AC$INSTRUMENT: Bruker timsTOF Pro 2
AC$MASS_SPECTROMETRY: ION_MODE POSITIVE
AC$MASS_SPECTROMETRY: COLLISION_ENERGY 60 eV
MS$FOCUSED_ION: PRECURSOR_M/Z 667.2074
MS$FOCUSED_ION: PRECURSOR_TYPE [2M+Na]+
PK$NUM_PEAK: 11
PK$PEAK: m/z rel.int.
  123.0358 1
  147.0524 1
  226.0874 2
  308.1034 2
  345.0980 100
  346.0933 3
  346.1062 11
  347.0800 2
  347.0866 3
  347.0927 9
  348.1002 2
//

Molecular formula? C16H19ClN2O3
Translate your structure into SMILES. O=C(Cc1c[nH]c2ccc(Cl)cc12)NC1(CO)CCOCC1
